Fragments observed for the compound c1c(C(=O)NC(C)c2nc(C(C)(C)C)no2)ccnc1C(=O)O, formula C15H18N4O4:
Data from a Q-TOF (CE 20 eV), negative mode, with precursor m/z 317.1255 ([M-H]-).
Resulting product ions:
147.0564:0.21, 175.0388:0.03, 190.0622:0.88, 191.0525:0.16, 216.0653:0.13, 234.0528:0.30, 273.1361:1.00, 317.1265:0.45
